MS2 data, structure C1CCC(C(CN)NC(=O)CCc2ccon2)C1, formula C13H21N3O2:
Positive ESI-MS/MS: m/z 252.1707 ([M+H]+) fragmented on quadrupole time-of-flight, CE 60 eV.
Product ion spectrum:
abundant (above 30% of base peak):
96.045 [C5H6NO+]
less abundant (5-30%):
67.054 [C5H7+]; 79.052; 79.055 [C6H7+]; 95.087 [C7H11+]; 124.039 [C6H6NO2+]
low abundance (below 5%):
69.035; 80.063 [C6H8+]; 92.057; 93.070 [C7H9+]; 94.031 [C5H4NO+]; 107.072 [C7H9N+]
Ion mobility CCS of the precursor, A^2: 156.3
